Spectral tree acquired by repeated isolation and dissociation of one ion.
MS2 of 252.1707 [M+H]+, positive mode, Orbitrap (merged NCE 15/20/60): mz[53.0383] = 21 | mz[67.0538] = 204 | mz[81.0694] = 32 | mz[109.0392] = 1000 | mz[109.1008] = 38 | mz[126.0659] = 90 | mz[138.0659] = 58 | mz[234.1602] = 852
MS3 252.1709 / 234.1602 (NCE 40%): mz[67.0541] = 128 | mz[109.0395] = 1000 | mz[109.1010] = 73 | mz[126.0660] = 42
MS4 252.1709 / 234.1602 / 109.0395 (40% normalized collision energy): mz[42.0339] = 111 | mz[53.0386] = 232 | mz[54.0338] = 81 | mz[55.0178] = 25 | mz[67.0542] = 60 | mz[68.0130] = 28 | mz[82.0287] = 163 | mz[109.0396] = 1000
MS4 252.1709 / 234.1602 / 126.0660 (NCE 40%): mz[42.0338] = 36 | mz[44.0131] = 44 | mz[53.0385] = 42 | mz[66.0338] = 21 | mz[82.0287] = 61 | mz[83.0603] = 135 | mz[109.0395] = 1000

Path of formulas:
C13H22N3O2+, minus H2O gives C13H20N3O+, minus C8H15N gives C5H5N2O+
C13H22N3O2+, minus H2O gives C13H20N3O+, minus C8H12 gives C5H8N3O+
1. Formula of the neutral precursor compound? C13H21N3O2
2. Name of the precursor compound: N-[(1-hydroxycycloheptyl)methyl]-1-methyl-1H-pyrazole-4-carboxamide
3. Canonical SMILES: Cn1cc(C(=O)NCC2(O)CCCCCC2)cn1
